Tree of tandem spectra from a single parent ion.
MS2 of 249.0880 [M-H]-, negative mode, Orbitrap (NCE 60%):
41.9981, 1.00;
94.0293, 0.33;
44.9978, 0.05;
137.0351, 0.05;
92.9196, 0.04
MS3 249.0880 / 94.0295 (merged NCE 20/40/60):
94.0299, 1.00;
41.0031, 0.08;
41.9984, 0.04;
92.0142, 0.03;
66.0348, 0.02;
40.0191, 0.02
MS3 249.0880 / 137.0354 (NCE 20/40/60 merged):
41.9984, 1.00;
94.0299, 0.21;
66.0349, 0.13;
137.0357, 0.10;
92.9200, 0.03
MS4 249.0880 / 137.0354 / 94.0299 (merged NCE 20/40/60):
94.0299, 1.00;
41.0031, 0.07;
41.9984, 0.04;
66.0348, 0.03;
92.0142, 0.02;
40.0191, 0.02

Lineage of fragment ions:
C12H13N2O4-, minus C7H9NO3 gives C5H4NO-
C12H13N2O4-, minus C6H8O2 gives C6H5N2O2-, minus CHNO gives C5H4NO-
1. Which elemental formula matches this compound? C12H14N2O4
2. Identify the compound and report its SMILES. O=C(NCC1(C(=O)O)CCC1)c1cc[nH]c(=O)c1
